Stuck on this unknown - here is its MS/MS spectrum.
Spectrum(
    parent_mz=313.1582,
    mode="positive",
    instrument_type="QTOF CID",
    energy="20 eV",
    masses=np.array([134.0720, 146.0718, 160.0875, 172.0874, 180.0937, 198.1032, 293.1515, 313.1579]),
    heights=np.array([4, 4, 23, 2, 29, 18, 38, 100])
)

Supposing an [M+H]+ ion, M works out to 313.1582 - 1.0073 = 312.1509 Da.
35 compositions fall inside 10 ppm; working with C16H17FN6 (+3.4 ppm; RDBE 11).
Annotated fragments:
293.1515 C16H17N6+, loss of hydrogen fluoride (FH)
198.1032 C12H12N3+, loss of C4H6FN3
180.0937 C9H11FN3+, loss of C7H7N3
160.0875 C9H10N3+, loss of C7H8FN3
146.0718 C8H8N3+, loss of C8H10FN3
134.0720 C7H8N3+, loss of C9H10FN3
Structural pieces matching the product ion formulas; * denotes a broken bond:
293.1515 *C1CC(CN(C)c2ccc(C#N)cn2)N(c2cccnn2)C1
180.0937 *CC1CC(F)CN1c1cccnn1
146.0718 *CN(C)c1ccc(C#N)cn1
134.0720 *N(C)c1ccc(C#N)cn1
The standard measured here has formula C16H17FN6 and structure CN(CC1CC(F)CN1c1cccnn1)c1ccc(C#N)cn1.
